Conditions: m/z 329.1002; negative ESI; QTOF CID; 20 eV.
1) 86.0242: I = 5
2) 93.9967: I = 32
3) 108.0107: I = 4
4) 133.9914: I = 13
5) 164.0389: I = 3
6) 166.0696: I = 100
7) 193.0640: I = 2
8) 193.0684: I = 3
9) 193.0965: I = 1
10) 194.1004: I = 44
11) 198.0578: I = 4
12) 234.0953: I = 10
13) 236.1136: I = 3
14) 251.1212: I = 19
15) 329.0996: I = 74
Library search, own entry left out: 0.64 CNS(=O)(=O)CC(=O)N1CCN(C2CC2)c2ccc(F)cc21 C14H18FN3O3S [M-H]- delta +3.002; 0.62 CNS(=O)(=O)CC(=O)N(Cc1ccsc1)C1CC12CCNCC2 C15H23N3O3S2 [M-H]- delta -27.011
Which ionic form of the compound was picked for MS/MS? [M-H]-
Which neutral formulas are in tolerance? C14H22N2O3S2 (+0.9 ppm), C11H23O9P (-1.5 ppm), C15H23O4PS (+6.1 ppm), C14H19FN2O4S (+7.6 ppm); 70 CHNOPSFCl formulas within 10 ppm
Identify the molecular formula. C14H22N2O3S2
Parent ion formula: C14H21N2O3S2-
Which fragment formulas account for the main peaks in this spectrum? 234.0953 C13H16NOS-; 194.1004 C11H16NS-; 166.0696 C9H12NS-; 133.9914 C3H4NO3S-; 93.9967 CH4NO2S-
Loss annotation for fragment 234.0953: CH5NO2S
Ring/double-bond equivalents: 5
Candidate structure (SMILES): CNS(=O)(=O)CC(=O)N(Cc1cc2c(s1)CCC2)C(C)C
Compound: N-({4H,5H,6H-cyclopenta[b]thiophen-2-yl}methyl)-2-(methylsulfamoyl)-N-(propan-2-yl)acetamide
